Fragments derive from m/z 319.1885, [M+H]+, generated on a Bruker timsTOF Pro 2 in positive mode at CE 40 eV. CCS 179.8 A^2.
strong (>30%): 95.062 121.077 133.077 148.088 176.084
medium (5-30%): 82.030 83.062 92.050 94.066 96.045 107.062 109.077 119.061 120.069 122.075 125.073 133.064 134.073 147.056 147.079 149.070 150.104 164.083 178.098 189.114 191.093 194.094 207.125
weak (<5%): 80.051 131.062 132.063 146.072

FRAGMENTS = 194.094 C9H12N3O2+; 176.084 C9H10N3O+; 148.088 C8H10N3+; 134.073 C7H8N3+; 133.077 C8H9N2+; 121.077 C7H9N2+; 119.061 C7H7N2+; 95.062 C5H7N2+
FORMULA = C15H22N6O2
RDBE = 8
GROUPS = lactam, secondary amine, pyrazole
SMILES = C(C)(C)c1nc(CNC2CC(=O)N(C)C2c2ccnn2C)no1
